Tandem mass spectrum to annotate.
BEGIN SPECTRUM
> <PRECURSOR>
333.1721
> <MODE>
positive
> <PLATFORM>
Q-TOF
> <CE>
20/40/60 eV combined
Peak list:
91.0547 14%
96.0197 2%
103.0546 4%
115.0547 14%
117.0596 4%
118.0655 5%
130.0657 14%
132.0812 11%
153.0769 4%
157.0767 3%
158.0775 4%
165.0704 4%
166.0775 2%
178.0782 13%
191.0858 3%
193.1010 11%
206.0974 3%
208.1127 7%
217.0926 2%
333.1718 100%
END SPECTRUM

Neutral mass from [M+H]+: 333.1721 - 1.0073 = 332.1648 Da.
How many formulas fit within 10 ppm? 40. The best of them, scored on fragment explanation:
C10H21FN10S -2.2 ppm, 93%
C20H20N4O +3.3 ppm, 92%
C13H17FN10 +8.0 ppm, 94%
Tie-break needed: C20H20N4O = C13H17FN10 on fragment coverage. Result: C20H20N4O (+3.3 ppm, RDBE 13).
Peak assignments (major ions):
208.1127 C15H14N+, loss of C5H7N3O
193.1010 C15H13+, loss of C5H8N4O
178.0782 C14H10+, loss of C6H11N4O
153.0769 C6H9N4O+, loss of C14H12
132.0812 C9H10N+, loss of C11H11N3O
130.0657 C9H8N+, loss of C11H13N3O
118.0655 C8H8N+, loss of C12H13N3O
115.0547 C9H7+, loss of C11H14N4O
91.0547 C7H7+, loss of C13H14N4O; benzyl/tropylium
Likely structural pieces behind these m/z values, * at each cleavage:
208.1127 *N1CCc2ccccc2C1c1ccccc1
193.1010 *CCc1ccccc1C(*)c1ccccc1
178.0782 *Cc1ccccc1C(*)c1ccccc1
153.0769 *CN(*)C(=O)c1cnnn1CC
Output: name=(1R)-2-(1-ethyl-1H-1,2,3-triazole-5-carbonyl)-1-phenyl-1,2,3,4-tetrahydroisoquinoline; formula=C20H20N4O; smiles=CCn1nncc1C(=O)N1CCc2ccccc2C1c1ccccc1
